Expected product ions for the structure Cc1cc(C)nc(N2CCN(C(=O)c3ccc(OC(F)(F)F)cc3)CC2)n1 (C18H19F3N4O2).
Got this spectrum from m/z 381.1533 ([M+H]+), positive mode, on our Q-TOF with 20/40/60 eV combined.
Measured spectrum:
msms = [
    (95.0304, 16),
    (150.1036, 3),
    (161.0220, 9),
    (189.0177, 100),
    (191.1303, 3),
    (232.0590, 3),
    (381.1556, 82)
]
Ion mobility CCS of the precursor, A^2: 185.9
